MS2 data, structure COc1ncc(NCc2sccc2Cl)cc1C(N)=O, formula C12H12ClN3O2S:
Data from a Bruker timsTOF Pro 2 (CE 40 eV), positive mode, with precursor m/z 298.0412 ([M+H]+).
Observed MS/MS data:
|| m/z || RelativeIntensity || annotation ||
|| 281.016 || 32 || C12H10ClN2O2S+ ||
|| 237.997 || 58 || C10H7ClN2OS+ ||
|| 223.010 || 44 || C10H8ClN2S+ ||
|| 215.030 || 21 ||  ||
|| 203.028 || 67 || C10H7N2OS+ ||
|| 187.034 || 126 ||  ||
|| 163.051 || 27 ||  ||
|| 150.043 || 25 ||  ||
|| 130.973 || 1000 || C5H4ClS+ ||
